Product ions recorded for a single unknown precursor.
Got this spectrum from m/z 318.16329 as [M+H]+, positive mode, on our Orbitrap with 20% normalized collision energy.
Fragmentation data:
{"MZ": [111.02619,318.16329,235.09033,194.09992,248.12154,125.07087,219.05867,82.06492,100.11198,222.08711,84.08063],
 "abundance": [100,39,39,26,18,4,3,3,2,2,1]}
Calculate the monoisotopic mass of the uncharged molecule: 317.1562
Identify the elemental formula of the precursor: C17H24N3OS+
Main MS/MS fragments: 248.12154 C13H18N3S+; 194.09992 C11H16NS+; 125.07087 C6H9N2O+; 111.02619 C6H7S+
Identify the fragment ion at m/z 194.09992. C11H16NS+
The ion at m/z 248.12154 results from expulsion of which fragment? C4H6O
MolecularFormula: C17H23N3OS
How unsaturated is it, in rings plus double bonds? 8
Groups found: tertiary amine, piperidine, thiophene, pyrimidine
Compound: 5-ethyl-2-({1-[(3-methylthiophen-2-yl)methyl]piperidin-4-yl}oxy)pyrimidine
Structure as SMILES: CCc1cnc(OC2CCN(Cc3sccc3C)CC2)nc1
